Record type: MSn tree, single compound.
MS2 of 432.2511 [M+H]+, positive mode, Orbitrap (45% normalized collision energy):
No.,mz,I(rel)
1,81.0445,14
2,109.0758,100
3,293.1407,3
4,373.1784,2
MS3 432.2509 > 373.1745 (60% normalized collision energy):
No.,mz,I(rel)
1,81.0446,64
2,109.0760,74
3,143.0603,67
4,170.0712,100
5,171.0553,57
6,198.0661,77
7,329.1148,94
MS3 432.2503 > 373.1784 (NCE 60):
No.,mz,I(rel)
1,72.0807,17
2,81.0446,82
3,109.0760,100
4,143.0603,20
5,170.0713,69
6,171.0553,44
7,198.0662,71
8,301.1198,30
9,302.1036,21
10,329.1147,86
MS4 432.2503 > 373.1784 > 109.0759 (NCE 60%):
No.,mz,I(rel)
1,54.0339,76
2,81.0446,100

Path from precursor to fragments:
C24H30N7O+ -(C3H9N)-> C21H21N6O+ -(C15H12N4O)-> C6H9N2+
Neutral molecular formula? C24H29N7O. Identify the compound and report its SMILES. CCN(CC)c1ccc(-c2nc3cc(C(=O)NC)ccc3n2Cc2ccn(CC)n2)cn1. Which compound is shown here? CBP/p300-IN-3.
